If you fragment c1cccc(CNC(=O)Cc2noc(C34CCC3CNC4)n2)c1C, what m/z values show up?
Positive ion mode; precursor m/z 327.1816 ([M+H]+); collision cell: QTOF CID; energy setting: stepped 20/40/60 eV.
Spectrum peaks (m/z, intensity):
(77.039;8) <C6H5+>
(79.055;7) <C6H7+>
(103.055;6) <C8H7+>
(105.070;100) <C8H9+>
(221.104;5) <C10H13N4O2+>
(327.182;28) <C18H23N4O2+>
